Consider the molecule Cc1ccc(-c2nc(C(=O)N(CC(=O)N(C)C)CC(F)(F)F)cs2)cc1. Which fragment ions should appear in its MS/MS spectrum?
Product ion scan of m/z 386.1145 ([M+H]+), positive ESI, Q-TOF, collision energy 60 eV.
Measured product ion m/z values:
strong (>30%): 202.033 [C11H8NOS+] 174.038 [C10H8NS+] 130.066
medium (5-30%): 176.035 159.014 [C9H5NS+] 147.027 142.066 117.058 91.055 [C7H7+]
weak (<5%): 204.028 173.030 172.022 [C10H6NS+] 140.050 123.026 103.055 84.975
